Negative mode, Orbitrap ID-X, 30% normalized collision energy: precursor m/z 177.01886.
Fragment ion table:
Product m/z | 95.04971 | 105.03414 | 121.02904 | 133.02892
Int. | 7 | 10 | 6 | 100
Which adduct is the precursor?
[M-H]-
Which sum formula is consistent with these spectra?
C9H6O4
Structure, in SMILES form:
O=C(O)c1cc(O)c2ccoc2c1
